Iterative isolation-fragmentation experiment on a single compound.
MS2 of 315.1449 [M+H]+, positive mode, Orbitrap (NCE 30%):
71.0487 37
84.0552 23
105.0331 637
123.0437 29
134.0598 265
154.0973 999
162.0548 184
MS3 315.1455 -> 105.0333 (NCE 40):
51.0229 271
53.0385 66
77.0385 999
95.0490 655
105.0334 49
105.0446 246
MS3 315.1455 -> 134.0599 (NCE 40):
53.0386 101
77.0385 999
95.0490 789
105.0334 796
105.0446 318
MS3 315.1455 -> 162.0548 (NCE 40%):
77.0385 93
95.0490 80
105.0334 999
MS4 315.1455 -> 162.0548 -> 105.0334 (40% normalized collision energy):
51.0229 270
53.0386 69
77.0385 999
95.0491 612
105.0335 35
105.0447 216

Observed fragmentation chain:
C16H19N4O3+ -(C9H14N4O2)-> C7H5O+
C16H19N4O3+ -(C8H11N3O2)-> C8H8NO+
C16H19N4O3+ -(C7H11N3O)-> C9H8NO2+ -(C2H3NO)-> C7H5O+
Which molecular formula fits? C16H18N4O3. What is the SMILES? O=C(CNC(=O)c1ccccc1)Nc1cnn(C2CCOC2)c1.
